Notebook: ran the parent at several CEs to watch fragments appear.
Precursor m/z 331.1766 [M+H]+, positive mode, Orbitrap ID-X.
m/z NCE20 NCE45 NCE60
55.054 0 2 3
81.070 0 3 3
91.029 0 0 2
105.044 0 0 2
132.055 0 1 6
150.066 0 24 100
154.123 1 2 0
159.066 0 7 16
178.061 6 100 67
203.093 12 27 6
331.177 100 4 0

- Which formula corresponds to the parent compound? C17H22N4O3
- Proper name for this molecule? 11-{3-methyl-3H-imidazo[4,5-b]pyridine-7-carbonyl}-3,8-dioxa-11-azaspiro[5.6]dodecane
- Structure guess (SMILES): Cn1cnc2c(C(=O)N3CCOCC4(CCOCC4)C3)ccnc21
